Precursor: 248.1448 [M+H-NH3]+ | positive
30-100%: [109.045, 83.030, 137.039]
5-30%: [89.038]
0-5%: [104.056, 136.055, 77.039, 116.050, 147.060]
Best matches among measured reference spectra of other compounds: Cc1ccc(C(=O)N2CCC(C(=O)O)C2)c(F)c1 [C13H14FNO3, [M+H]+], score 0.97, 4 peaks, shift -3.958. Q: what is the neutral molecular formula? C15H21FN2O. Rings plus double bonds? 6. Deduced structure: Cc1ccc(F)c(C(=O)N2CCCC(C)C2CN)c1. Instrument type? Bruker timsTOF Pro 2. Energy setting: 60 eV. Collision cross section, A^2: 152.5.
